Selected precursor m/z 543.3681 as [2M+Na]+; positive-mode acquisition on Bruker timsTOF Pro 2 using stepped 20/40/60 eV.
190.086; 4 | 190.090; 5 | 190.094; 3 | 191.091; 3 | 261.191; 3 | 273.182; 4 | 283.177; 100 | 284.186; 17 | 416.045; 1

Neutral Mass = 260.1889
Formula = C16H24N2O
Fragments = 283.177 C16H24N2NaO+
